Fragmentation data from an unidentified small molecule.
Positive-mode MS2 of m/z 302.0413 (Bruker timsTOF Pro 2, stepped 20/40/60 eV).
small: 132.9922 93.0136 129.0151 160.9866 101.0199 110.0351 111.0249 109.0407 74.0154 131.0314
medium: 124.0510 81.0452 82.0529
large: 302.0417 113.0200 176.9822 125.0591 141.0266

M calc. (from [M+H]+): 302.0413 - 1.0073 = 301.0340 Da
Of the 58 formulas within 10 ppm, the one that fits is C11H9F2N3O3S (+2.5 ppm, RDBE 8).
Candidate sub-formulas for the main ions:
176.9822 C6H3F2O2S+, loss of C5H7N3O
124.0510 C5H6N3O+, loss of C6H4F2O2S
113.0200 C6H3F2+, loss of C5H7N3O3S
82.0529 C4H6N2+, loss of C7H4F2NO3S
81.0452 C4H5N2+, loss of C7H5F2NO3S
The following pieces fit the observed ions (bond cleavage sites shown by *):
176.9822 *S(=O)(=O)c1cccc(F)c1F
124.0510 *Nc1nnc(C2CC2)o1
113.0200 *c1cccc(F)c1F
It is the C11H9F2N3O3S compound drawn as O=S(=O)(Nc1nnc(C2CC2)o1)c1cccc(F)c1F.
